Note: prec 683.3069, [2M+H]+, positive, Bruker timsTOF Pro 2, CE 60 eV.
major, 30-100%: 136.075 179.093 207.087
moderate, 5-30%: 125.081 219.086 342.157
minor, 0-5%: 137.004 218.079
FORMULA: C17H19N5O3
FRAGMENTS: 342.157 C17H20N5O3+, 179.093 C8H11N4O+, 136.075 C8H10NO+, 125.081 C5H9N4+
GROUPS: amide, lactam, methoxy, benzene ring
SMILES: COc1ccc(N2CC(C(=O)Nc3nncn3C3CC3)CC2=O)cc1
